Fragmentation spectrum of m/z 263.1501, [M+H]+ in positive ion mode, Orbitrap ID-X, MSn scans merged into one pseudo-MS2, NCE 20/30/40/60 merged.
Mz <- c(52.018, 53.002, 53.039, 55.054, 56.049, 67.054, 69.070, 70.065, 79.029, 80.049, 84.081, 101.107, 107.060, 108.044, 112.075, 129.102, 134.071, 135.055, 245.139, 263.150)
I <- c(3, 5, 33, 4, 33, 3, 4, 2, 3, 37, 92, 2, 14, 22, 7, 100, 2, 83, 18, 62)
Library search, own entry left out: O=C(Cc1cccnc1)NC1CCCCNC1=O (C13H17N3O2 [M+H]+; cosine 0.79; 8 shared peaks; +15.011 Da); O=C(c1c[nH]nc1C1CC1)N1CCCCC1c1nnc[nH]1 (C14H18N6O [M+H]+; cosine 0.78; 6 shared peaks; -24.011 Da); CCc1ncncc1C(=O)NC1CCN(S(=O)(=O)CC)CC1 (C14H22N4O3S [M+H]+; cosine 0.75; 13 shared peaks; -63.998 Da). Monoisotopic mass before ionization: 262.1430. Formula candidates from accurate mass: C13H18N4O2 (-0.6 ppm), C13H26OS2 (+1.2 ppm), C8H19ClN8 (+2.7 ppm), C8H18F4N4O (+4.4 ppm), C10H19FN4O3 (-4.9 ppm); 6 CHNOPSFCl formulas within 5 ppm. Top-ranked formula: C13H18N4O2. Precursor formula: C13H19N4O2+. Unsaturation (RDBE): 7. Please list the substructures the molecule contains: amide, lactam, pyrimidine. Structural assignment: CCc1ncncc1C(=O)NC1CCCCNC1=O.
